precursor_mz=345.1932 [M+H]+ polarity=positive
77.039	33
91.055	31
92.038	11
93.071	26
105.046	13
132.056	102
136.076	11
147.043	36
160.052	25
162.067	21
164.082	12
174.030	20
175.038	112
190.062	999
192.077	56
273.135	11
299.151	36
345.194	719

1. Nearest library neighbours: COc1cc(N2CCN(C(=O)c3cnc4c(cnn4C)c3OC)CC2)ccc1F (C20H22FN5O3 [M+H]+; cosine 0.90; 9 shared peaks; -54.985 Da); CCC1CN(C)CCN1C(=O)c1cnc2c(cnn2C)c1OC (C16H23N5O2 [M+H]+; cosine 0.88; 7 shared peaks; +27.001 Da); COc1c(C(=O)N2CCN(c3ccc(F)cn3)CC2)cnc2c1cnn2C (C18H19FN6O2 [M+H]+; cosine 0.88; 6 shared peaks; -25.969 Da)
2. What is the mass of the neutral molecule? 344.1848
3. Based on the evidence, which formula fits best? C18H24N4O3
4. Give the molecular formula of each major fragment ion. 192.077 C9H10N3O2+, 190.062 C9H8N3O2+, 132.056 C7H6N3+
5. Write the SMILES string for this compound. O=C(c1cnc2c(cnn2C)c1OC)N1CCC2(CC(OCC)C2)C1
6. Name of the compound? 2-ethoxy-6-{4-methoxy-1-methyl-1H-pyrazolo[3,4-b]pyridine-5-carbonyl}-6-azaspiro[3.4]octane
7. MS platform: Bruker timsTOF Pro 2
8. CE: 20/40/60 eV combined
9. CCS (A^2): 187.3
